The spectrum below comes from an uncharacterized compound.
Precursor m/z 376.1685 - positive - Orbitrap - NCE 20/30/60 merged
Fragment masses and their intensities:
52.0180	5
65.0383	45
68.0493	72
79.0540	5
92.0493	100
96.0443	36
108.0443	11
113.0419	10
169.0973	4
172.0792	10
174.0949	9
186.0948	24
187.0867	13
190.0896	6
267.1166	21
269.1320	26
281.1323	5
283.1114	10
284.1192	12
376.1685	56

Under [M+H]+, neutral M equals 376.1685 - 1.0073 = 375.1612 Da.
Note: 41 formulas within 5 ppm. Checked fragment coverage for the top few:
C19H25N3O3S -1.2 ppm, 100%
C13H26N7O2PS +1.6 ppm, 95%
C12H22FN9O2S +2.9 ppm, 95%
C12H25N9OS2 -3.0 ppm, 95%
Checked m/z 190.0896 again - fits C8H16NO2S+ under C19H25N3O3S, nothing fits under C12H25N9OS2.
Going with C19H25N3O3S here - most fragments fit it, -1.2 ppm off, RDBE 9.
The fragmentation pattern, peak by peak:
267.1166 C13H19N2O2S+, loss of C6H7NO
187.0867 C11H11N2O+, loss of C8H15NO2S
108.0443 C6H6NO+, loss of C13H20N2O2S
96.0443 C5H6NO+, loss of C14H20N2O2S
92.0493 C6H6N+, loss of C13H20N2O3S
68.0493 C4H6N+, loss of C15H20N2O3S
65.0383 C5H5+, loss of C14H21N3O3S
Correct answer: Cc1nocc1CN1CCOC2(CCS(=O)(=Nc3ccccc3)CC2)C1 with formula C19H25N3O3S
